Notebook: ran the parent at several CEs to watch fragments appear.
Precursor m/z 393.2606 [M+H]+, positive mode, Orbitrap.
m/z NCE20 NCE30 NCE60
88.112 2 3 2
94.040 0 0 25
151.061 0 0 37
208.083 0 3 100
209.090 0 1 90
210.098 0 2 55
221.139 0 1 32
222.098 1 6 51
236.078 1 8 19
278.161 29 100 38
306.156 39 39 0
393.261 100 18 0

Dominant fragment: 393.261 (C19H33N6O3+) at low energy, 208.083 (C8H10N5O2+) at high energy.
Question: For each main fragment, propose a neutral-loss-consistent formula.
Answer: 306.156 C14H20N5O3+; 278.161 C13H20N5O2+; 236.078 C9H10N5O3+; 222.098 C9H12N5O2+; 210.098 C8H12N5O2+; 209.090 C8H11N5O2+; 208.083 C8H10N5O2+; 151.061 C6H7N4O+
Question: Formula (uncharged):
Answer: C19H32N6O3
Question: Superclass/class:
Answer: Imidazopyrimidines / Purines and purine derivatives
Question: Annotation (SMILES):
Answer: n1(C)c(=O)c2c(nc(NCCC(C)C)n2CC(=O)NCCC(C)C)n(C)c1=O
